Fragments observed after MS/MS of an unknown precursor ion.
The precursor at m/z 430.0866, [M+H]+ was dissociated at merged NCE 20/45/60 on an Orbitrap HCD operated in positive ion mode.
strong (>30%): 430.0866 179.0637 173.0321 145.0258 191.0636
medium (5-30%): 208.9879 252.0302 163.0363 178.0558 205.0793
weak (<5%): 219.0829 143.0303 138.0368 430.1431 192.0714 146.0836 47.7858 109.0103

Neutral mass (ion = [M+H]+): 430.0866 - 1.0073 = 429.0793 Da.
formula_candidates=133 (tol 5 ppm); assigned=C18H18F3N3O2S2; error=+0.2 ppm; rdbe=10
Fragment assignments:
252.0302 C9H9F3NO2S+, loss of C9H10N2S
208.9879 C7H4F3O2S+, loss of C11H15N3S
205.0793 C11H13N2S+, loss of C7H6F3NO2S
191.0636 C10H11N2S+, loss of C8H8F3NO2S
179.0637 C9H11N2S+, loss of C9H8F3NO2S
178.0558 C9H10N2S+, loss of C9H9F3NO2S
145.0258 C7H4F3+, loss of C11H15N3O2S2
All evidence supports C18H18F3N3O2S2 with the connectivity c1sccc1-c1c(C)nn(CCNS(=O)(=O)c2cccc(C(F)(F)F)c2)c1C.
